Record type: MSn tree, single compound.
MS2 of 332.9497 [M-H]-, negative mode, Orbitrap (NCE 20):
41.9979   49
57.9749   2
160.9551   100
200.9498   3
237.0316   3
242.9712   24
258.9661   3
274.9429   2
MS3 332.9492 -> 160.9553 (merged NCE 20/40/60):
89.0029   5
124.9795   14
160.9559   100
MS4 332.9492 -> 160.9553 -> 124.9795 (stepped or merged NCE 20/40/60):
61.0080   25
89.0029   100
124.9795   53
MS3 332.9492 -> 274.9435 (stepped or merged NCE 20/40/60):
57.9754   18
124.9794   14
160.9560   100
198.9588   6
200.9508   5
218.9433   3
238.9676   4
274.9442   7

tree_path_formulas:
C11H7Cl2N2O4S- -(C2H2O2)-> C9H5Cl2N2O2S-
1. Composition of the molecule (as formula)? C11H8Cl2N2O4S
2. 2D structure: O=C(O)CSc1nnc(COc2ccc(Cl)cc2Cl)o1
